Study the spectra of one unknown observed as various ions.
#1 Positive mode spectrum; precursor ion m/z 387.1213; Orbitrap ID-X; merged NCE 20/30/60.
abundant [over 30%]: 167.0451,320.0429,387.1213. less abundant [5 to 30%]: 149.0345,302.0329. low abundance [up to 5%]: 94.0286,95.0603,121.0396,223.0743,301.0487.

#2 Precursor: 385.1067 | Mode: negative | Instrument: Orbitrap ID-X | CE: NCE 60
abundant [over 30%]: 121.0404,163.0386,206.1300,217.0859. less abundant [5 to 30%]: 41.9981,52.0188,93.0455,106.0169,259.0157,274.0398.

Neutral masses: 386.1140 from 387.1213 as [M+H]+, 386.1140 from 385.1067 as [M-H]-.
{"formula": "C19H19ClN4O3", "fragments": "from the [M-H]- precursor, 274.0398 C13H9ClN3O2-, 52.0188 C3H2N-, 41.9981 CNO-", "smiles": "Cn1cc(C(=O)NC2CCCC2)c2[nH]c(=O)n(-c3ccc(Cl)cc3)c(=O)c21"}
